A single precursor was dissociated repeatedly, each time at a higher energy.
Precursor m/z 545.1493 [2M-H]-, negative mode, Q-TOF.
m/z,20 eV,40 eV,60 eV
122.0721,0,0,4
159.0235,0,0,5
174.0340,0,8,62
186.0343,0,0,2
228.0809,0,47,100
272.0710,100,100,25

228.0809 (C9H14N3O2S-) becomes the base peak at high energy, while 272.0710 (C10H14N3O4S-) holds that role at low energy.
Question: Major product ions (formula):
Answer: 272.0710 C10H14N3O4S-, 228.0809 C9H14N3O2S-, 174.0340 C5H8N3O2S-
Question: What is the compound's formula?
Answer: C10H15N3O4S
Question: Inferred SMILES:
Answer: Cc1nc(S(=O)(=O)N2CCC(C(=O)O)C2)cn1C
